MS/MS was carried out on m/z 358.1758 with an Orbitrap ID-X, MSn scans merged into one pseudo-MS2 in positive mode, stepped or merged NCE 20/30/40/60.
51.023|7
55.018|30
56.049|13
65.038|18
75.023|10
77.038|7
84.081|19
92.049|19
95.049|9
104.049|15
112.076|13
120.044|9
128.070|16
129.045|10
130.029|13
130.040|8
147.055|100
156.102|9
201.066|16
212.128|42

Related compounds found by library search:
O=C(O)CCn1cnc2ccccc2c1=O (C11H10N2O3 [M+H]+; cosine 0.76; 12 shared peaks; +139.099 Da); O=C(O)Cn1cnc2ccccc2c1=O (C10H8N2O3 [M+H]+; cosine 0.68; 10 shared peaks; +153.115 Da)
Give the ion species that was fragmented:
[M+H]+
Possible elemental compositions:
C19H23N3O4 (-0.9 ppm), C15H27F3NO3P (+1.3 ppm), C12H20FN9O3 (+3.4 ppm), C12H28FN5O2S2 (+4.7 ppm); 27 CHNOPSFCl formulas within 5 ppm
Formula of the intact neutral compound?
C19H23N3O4
Annotated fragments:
212.128 C11H18NO3+, 147.055 C8H7N2O+, 92.049 C6H6N+, 84.081 C5H10N+, 55.018 C3H3O+
Indicative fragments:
84.081 = tetrahydropyridinium (piperidine type)
Can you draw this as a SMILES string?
CCOC(=O)C1CCCN(C(=O)CCn2cnc3ccccc3c2=O)C1
What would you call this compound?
ethyl 1-(3-(4-oxoquinazolin-3(4H)-yl)propanoyl)piperidine-3-carboxylate
